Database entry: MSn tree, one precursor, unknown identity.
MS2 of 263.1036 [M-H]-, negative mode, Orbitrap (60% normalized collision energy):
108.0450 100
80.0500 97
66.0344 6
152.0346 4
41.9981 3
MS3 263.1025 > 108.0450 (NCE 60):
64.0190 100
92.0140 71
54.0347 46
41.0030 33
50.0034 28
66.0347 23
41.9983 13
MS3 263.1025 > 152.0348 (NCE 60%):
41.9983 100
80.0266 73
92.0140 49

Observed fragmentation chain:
C13H15N2O4- -(C7H9NO3)-> C6H6NO-
Q: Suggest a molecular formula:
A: C13H16N2O4
Q: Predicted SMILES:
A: C(=O)(c1ccn(C)c(=O)c1)N1CCCC(C(=O)O)C1
